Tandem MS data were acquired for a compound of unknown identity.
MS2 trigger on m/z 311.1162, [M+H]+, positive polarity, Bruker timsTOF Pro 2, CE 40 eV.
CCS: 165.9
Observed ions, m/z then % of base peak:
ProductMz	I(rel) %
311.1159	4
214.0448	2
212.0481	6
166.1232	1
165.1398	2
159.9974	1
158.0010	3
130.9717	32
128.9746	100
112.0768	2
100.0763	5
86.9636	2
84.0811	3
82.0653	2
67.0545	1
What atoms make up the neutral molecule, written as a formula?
C15H19ClN2O3
What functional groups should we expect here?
amide, lactam, piperidine, furan, aryl chloride
Candidate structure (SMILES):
O=C(c1ccoc1Cl)N1CCCC(N2CCCCC2=O)C1
